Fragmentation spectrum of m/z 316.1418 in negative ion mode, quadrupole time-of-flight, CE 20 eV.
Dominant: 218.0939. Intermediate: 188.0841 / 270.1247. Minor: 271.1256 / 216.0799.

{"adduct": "[M-H]-", "formula": "C15H19N5O3", "fragments": "218.0939 C11H12N3O2-; 188.0841 C10H10N3O-", "groups": "amide, pyrazole", "smiles": "Cn1cc(OC2COCC2NC(=O)c2cc(C3CC3)[nH]n2)cn1"}
